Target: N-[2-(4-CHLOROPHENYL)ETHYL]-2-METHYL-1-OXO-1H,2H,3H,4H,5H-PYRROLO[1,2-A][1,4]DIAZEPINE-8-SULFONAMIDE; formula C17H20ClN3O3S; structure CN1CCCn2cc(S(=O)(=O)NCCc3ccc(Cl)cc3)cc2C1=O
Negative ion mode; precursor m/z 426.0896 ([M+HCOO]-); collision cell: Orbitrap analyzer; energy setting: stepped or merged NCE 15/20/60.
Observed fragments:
**STRONG (above 30% of base peak)** 44.9977,125.0159 [C7H6Cl-],380.0835 [C17H19ClN3O3S-]
**MEDIUM (5-30%)** 242.0603 [C9H12N3O3S-]
**WEAK (below 5%)** 77.9650 [NO2S-],163.0873 [C9H11N2O-]
